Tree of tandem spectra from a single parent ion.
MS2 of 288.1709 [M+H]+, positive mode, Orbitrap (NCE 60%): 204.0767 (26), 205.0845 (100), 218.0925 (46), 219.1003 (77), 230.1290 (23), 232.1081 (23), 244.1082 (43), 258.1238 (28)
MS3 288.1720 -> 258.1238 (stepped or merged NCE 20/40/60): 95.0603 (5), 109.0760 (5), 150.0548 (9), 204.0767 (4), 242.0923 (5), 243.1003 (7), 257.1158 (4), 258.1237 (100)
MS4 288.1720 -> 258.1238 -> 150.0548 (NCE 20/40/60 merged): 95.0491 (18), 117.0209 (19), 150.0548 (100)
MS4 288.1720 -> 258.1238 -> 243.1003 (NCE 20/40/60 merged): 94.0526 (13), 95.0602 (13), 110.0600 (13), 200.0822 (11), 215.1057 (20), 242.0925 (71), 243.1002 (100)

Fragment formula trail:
C16H22N3O2+ -(C2H6)-> C14H16N3O2+ -(CH3)-> C13H13N3O2+
Q: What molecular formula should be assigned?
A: C16H21N3O2
Q: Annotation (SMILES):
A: c1cc(OC)cc(OC)c1-c1nnc2n1CCCCCC2
